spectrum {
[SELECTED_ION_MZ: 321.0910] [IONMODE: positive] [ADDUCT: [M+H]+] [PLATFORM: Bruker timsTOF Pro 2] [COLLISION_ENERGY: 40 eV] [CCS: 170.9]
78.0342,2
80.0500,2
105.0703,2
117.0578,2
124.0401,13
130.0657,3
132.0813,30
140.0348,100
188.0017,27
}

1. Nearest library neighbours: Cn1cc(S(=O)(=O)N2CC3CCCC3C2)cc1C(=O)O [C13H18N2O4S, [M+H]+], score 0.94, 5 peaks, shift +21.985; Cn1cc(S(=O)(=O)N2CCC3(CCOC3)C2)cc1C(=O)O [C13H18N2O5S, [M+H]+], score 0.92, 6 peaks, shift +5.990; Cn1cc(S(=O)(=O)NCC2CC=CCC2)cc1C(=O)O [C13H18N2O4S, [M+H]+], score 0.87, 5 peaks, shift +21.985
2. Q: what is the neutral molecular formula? C15H16N2O4S
3. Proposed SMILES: Cn1cc(S(=O)(=O)N2CCc3ccccc3C2)cc1C(=O)O
